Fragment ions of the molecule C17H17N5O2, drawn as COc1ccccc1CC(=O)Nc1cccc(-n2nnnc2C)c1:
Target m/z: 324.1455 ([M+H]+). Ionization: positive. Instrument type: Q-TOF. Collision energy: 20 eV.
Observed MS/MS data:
High, >30%: 121.065, 148.088. Mid, 5-30%: 91.055, 281.129, 324.146. Low, <5%: 93.071, 107.061, 174.067, 296.140.
Ion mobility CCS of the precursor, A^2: 184.9
